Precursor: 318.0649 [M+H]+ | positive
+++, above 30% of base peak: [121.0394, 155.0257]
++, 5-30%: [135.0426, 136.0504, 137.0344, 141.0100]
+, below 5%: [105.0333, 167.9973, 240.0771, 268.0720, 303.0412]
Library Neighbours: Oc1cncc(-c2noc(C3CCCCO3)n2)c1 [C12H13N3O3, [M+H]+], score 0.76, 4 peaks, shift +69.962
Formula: C15H12ClN3O3
Fragments: 303.0412 C14H10ClN3O3+; 155.0257 C8H8ClO+; 141.0100 C7H6ClO+; 136.0504 C6H6N3O+; 135.0426 C6H5N3O+
Neutral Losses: CH3 (a methyl radical) to 303.0412
Smiles: COc1ccc(Cc2nc(-c3ccc(=O)[nH]c3)no2)cc1Cl
Name: 5-{5-[(3-CHLORO-4-METHOXYPHENYL)METHYL]-1,2,4-OXADIAZOL-3-YL}-1,2-DIHYDROPYRIDIN-2-ONE
Instrument: Orbitrap ID-X
Collision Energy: NCE 60%
